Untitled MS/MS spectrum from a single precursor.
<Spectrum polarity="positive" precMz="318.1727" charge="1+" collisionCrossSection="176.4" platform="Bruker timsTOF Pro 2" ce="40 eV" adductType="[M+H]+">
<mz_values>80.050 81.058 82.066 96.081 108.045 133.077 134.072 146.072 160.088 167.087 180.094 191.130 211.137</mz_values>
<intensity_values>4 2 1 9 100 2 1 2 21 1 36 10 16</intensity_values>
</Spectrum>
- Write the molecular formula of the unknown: C16H20FN5O
- Structure, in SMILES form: [nH]1ccc(C(=O)N(C)CC2CC(F)CN2c2ccncn2)c1C
